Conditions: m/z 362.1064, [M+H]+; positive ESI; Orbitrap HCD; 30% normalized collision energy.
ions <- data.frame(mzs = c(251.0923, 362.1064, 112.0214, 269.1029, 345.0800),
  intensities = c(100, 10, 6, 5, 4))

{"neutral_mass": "361.0997", "candidate_formulas": "C9H18F6N3O3P (+0.3 ppm), C19H15N5OS (-1.7 ppm), C13H18Cl2FN7 (+1.8 ppm), C11H13F6N5O2 (+4.9 ppm); 48 CHNOPSFCl formulas within 5 ppm", "formula": "C19H15N5OS", "fragments": "345.0800 C19H13N4OS+; 251.0923 C14H11N4O+; 112.0214 C5H6NS+", "neutral_losses": "H3N (ammonia) to 345.0800", "rdbe": "15", "smiles": "Cc1nn(-c2ccccc2)c2nc3c(cc12)C(=O)NC(c1cccs1)N3"}
